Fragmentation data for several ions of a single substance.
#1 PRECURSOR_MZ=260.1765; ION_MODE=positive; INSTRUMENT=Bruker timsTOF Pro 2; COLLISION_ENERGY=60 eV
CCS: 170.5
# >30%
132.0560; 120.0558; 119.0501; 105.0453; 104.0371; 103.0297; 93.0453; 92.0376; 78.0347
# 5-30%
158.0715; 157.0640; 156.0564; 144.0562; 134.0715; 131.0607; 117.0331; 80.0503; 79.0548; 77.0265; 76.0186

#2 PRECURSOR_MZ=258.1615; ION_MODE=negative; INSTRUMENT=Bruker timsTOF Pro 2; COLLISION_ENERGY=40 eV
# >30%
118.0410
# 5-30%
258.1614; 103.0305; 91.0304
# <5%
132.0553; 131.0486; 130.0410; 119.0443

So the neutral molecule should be 259.1692 from 260.1765 as [M+H]+, 259.1688 from 258.1615 as [M-H]-.
What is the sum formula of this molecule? C15H21N3O. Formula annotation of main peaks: from the [M+H]+ precursor, 132.0560 C7H6N3+; 105.0453 C6H5N2+; 104.0371 C6H4N2+; 103.0297 C6H3N2+; 93.0453 C5H5N2+. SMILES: CC(C)C1OCCCC1CNc1ccc(C#N)nc1. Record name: 5-({[2-(propan-2-yl)oxan-3-yl]methyl}amino)pyridine-2-carbonitrile.
